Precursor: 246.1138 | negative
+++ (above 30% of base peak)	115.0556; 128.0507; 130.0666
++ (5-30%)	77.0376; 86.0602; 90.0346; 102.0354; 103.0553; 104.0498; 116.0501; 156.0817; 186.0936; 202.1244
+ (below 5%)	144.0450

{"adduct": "[M-H]-", "candidate_formulas": "C14H17NO3 (+0.9 ppm), C9H18ClN5O (+4.4 ppm), C12H14FN5 (-9.1 ppm); 9 CHNOPSFCl formulas within 10 ppm", "formula": "C14H17NO3", "rdbe": "7", "groups": "carboxylic acid; amide; benzene ring", "name": "1-(2-methylpropanoyl)-1,2,3,4-tetrahydroquinoline-5-carboxylic acid", "smiles": "CC(C)C(=O)N1CCCc2c(C(=O)O)cccc21", "instrument": "Bruker timsTOF Pro 2", "collision_energy": "60 eV", "ccs": "163.3"}
